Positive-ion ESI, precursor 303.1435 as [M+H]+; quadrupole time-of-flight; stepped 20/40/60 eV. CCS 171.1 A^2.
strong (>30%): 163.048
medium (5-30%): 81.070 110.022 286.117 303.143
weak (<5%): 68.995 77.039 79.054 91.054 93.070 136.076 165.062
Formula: C13H17F3N4O. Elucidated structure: Cn1nc(C(F)(F)F)cc1CNC(=O)C1CC(N)C2CC12.
